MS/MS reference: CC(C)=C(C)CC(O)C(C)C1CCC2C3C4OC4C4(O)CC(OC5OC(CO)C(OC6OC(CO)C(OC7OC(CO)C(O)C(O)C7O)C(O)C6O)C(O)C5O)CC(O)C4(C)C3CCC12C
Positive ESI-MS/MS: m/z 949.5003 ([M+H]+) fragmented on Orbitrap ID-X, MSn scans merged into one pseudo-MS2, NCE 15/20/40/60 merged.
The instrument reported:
pico m/z 83.085, int. 0.39
pico m/z 85.028, int. 0.34
pico m/z 93.070, int. 0.32
pico m/z 95.085, int. 0.66
pico m/z 113.096, int. 0.69
pico m/z 145.101, int. 0.37
pico m/z 155.085, int. 0.40
pico m/z 173.096, int. 0.36
pico m/z 275.149, int. 0.61
pico m/z 325.216, int. 0.40
pico m/z 343.226, int. 0.38
pico m/z 373.289, int. 0.54
pico m/z 391.300, int. 0.75
pico m/z 409.310, int. 0.85
pico m/z 427.321, int. 1.00
pico m/z 445.331, int. 0.50
pico m/z 553.352, int. 0.37
pico m/z 571.363, int. 0.62
pico m/z 589.374, int. 0.41
pico m/z 607.385, int. 0.59
